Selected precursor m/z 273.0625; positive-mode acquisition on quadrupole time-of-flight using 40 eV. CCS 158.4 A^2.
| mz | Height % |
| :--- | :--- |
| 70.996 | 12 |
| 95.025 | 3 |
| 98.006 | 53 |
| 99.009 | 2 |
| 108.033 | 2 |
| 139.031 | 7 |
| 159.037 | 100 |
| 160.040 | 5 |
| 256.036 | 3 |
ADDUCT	[M+H]+
NEUTRAL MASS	272.0543
CANDIDATE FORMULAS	C10H10F2N4OS (+3.3 ppm), C9H12ClF3N2O2 (+4.7 ppm), C13H9FN4S (+7.5 ppm), C9H14F2O5S (+8.2 ppm), C7H14F2N4OS2 (-9.1 ppm); 39 CHNOPSFCl formulas within 10 ppm
FORMULA	C10H10F2N4OS
FRAGMENTS	159.037 C6H5F2N2O+, 139.031 C6H4FN2O+, 95.025 C4H3N2O+
GROUPS	amide; pyrazole; thiazole
SMILES	O=C(NCc1cscn1)c1ccn(CC(F)F)n1
